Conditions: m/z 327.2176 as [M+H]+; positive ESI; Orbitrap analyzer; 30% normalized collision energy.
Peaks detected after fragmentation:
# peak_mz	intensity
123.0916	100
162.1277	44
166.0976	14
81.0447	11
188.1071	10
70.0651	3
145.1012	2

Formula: C19H26N4O. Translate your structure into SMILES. CCc1ccc2c(c1)CCN(C(=O)NCc1ccn(C(C)C)n1)C2.
